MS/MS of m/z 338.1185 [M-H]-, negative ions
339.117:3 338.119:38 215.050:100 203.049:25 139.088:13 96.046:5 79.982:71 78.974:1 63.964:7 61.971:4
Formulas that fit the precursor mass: C9H20F3N3O7 (+1.3 ppm), C15H21N3O4S (+1.5 ppm), C12H25N3O4S2 (-8.5 ppm), C11H17N9O2S (+9.4 ppm); 59 CHNOPSFCl formulas within 10 ppm. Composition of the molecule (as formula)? C15H21N3O4S. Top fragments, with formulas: 215.050 C8H11N2O3S-, 203.049 C7H11N2O3S-, 139.088 C7H11N2O-, 96.046 C5H6NO-, 79.982 H2NO2S-, 63.964 O2S-, 61.971 NOS-. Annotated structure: Cc1noc(C)c1C(C)NS(=O)(=O)N1CCCC1c1ccco1. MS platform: Bruker timsTOF Pro 2. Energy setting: 20/40/60 eV combined. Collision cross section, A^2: 174.5.
